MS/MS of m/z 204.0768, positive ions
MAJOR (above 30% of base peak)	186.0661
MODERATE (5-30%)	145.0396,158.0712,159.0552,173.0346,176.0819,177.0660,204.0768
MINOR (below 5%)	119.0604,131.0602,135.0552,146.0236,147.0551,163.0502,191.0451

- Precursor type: [M+H]+
- What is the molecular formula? C10H9N3O2
- Identify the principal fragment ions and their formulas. 186.0661 C10H8N3O+; 176.0819 C9H10N3O+; 173.0346 C9H5N2O2+; 158.0712 C9H8N3+
- Neutral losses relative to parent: H2O (water) to 186.0661; CO (carbon monoxide) to 176.0819; CH2O2 (formic acid (or H2O + CO)) to 158.0712
- functional_groups: carboxylic acid, pyridine, pyrazole
- Any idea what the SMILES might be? c1cnc(-c2cnn(C)c2)c(C(=O)O)c1
- MS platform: Orbitrap ID-X
- Energy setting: 30% (normalized)
